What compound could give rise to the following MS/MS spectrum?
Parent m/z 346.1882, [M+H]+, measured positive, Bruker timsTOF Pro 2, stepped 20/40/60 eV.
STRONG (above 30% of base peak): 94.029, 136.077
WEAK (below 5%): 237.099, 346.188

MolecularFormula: C17H23N5O3. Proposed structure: CC(=O)NC1(c2nc(C)no2)CCN(C(=O)c2cccn2C(C)C)C1.
